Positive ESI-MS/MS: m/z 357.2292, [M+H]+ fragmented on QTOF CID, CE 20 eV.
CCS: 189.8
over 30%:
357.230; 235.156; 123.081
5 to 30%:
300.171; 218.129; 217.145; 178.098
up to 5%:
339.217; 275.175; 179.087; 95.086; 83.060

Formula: C20H28N4O2
Smiles: CC(C(=O)NC1CCC(=O)N(C2CC2)C1c1nccn1C)=C1CCCC1
